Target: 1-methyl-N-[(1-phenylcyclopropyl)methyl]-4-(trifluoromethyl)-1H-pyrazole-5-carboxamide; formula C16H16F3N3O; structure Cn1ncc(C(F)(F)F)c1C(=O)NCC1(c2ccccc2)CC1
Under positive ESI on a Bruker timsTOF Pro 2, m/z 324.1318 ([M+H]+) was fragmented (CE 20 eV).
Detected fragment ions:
strong (>30%): 324.132
medium (5-30%): 131.086 151.048 177.028 284.120 304.126
weak (<5%): 91.055 119.086 174.048 186.048 194.055 206.055 229.078 264.114
